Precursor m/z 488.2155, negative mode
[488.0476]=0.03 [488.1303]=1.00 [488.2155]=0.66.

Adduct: [M-H]-
What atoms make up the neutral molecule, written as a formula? C26H30F3N3O3
Unsaturation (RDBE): 12
MS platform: Orbitrap ID-X
Energy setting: NCE 20%
